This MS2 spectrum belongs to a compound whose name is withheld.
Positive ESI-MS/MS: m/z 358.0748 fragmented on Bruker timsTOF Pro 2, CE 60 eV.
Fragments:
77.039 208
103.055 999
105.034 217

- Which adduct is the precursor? [M+H]+
- Which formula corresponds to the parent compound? C18H15NO5S
- Putative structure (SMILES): c1cccc(-c2cnc(COC(=O)c3ccc(S(C)(=O)=O)cc3)o2)c1
